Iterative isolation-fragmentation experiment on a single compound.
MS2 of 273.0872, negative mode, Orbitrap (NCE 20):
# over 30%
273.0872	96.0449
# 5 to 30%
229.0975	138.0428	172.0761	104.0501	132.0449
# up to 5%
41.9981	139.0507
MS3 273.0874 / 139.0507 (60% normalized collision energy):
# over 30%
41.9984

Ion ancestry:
C14H13N2O4-, minus C8H6O2 gives C6H7N2O2-
Adduct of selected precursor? [M-H]-. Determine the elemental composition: C14H14N2O4. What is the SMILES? Cc1noc(C)c1C(=O)NCc1cccc(C(=O)O)c1. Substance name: 3-{[(3,5-dimethyl-1,2-oxazol-4-yl)formamido]methyl}benzoic acid.
